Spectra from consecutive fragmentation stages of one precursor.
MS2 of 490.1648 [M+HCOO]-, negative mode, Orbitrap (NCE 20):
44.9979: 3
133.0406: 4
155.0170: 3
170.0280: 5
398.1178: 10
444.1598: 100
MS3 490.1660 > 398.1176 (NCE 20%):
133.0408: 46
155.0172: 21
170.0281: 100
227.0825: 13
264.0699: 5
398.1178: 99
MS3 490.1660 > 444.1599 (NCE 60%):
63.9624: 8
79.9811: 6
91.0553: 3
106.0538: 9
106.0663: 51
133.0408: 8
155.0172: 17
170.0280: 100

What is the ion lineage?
C23H28N3O7S- -(C3H8O3)-> C20H20N3O4S-
C23H28N3O7S- -(CH2O2)-> C22H26N3O5S-
Which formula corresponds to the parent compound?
C22H27N3O5S
Best-matching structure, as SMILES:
CCOC(=O)Nc1ccc(NC(=O)C2CCN(S(=O)(=O)c3ccc(C)cc3)CC2)cc1
